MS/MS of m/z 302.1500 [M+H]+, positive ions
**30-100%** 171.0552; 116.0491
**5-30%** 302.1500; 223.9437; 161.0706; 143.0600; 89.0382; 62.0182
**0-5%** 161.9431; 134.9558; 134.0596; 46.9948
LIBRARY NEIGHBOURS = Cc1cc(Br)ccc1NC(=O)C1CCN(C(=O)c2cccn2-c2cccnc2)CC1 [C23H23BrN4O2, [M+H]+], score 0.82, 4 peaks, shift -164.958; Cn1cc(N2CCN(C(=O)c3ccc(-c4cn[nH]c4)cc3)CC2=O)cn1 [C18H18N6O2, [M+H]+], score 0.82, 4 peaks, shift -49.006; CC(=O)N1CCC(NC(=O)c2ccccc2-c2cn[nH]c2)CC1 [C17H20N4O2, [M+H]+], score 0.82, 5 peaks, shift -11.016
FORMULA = C16H19N3O3
PRECURSOR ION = C16H20N3O3+
FRAGMENTS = 171.0552 C10H7N2O+; 143.0600 C9H7N2+; 134.0596 C8H8NO+; 116.0491 C8H6N+; 89.0382 C7H5+
GROUPS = amide; alcohol; benzene ring; morpholine; pyrazole
SMILES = CC1COC(CO)CN1C(=O)c1ccc(-c2cn[nH]c2)cc1
INSTRUMENT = Orbitrap ID-X
COLLISION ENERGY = merged NCE 20/30/60
